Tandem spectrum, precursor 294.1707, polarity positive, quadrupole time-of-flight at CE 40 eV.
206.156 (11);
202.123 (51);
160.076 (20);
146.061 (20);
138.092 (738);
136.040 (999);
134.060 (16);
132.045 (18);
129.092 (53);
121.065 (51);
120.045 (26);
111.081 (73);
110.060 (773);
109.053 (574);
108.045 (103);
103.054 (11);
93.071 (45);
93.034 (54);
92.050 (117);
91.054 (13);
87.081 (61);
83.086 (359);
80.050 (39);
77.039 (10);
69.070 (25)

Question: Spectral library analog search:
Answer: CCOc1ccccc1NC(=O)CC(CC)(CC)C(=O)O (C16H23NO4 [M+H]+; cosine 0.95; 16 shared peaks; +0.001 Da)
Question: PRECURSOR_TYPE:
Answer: [M+H]+
Question: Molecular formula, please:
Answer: C16H23NO4
Question: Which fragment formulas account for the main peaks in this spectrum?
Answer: 138.092 C8H12NO+; 136.040 C7H6NO2+; 111.081 C7H11O+; 110.060 C6H8NO+; 109.053 C6H7NO+; 108.045 C6H6NO+; 92.050 C6H6N+; 83.086 C6H11+
Question: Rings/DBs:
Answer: 6
Question: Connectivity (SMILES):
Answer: CCOc1ccccc1NC(=O)CC(C)(C(=O)O)C(C)C
